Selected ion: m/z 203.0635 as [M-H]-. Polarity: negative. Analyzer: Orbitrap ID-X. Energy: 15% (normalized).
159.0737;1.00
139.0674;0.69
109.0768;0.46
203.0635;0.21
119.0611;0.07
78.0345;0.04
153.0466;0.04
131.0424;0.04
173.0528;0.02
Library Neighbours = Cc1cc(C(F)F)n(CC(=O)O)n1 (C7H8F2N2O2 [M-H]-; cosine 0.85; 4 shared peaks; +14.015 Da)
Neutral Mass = 204.0710
Formula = C8H10F2N2O2
Neutral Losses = CO2 (carbon dioxide) to 159.0737
Smiles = O=C(O)Cc1c(C)nn(C(F)F)c1C
